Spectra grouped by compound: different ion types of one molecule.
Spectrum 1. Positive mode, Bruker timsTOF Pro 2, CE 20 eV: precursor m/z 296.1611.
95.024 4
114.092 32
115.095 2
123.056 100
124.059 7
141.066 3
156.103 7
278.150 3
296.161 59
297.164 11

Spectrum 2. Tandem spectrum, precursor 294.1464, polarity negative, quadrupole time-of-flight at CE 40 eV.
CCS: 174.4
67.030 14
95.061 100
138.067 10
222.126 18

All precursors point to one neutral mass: 295.1538 from 296.1611 as [M+H]+, 295.1537 from 294.1464 as [M-H]-.
FORMULA: C14H21N3O4
FRAGMENTS: from the [M+H]+ precursor, 278.150 C14H20N3O3+; 156.103 C8H14NO2+; 123.056 C6H7N2O+; 114.092 C6H12NO+; 95.024 C4H3N2O+
SMILES: CCn1cc(C(=O)N(CCC(=O)O)CC2CCCO2)cn1
